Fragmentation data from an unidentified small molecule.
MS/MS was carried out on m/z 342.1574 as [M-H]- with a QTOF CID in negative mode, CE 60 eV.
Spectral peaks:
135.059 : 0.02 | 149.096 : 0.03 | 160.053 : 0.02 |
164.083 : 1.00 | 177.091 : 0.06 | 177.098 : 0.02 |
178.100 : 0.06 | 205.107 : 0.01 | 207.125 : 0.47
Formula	C17H21N5O3
Smiles	CN(C)c1nc(O)cc(C2CCN(C(=O)c3ncoc3C3CC3)C2)n1
